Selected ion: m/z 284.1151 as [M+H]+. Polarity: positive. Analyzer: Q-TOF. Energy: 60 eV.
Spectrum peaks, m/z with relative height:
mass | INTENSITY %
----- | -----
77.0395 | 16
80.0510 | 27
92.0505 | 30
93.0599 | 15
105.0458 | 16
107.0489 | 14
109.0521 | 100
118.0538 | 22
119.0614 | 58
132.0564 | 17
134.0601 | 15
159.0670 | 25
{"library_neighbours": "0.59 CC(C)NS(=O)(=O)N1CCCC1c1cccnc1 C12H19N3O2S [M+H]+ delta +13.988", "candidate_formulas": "C14H13N5O2 (+3.2 ppm), C10H18FNO7 (+3.9 ppm), C9H13F4N5O (+7.8 ppm), C11H23ClNO3P (-9.1 ppm), C12H23Cl2NO2 (-9.8 ppm); 22 CHNOPSFCl formulas within 10 ppm", "formula": "C14H13N5O2", "rdbe": "11", "smiles": "CC(=O)Nc1ccc(Oc2cc(C)nc3ncnn23)cc1", "name": "N-[4-({5-methyl-[1,2,4]triazolo[1,5-a]pyrimidin-7-yl}oxy)phenyl]acetamide"}
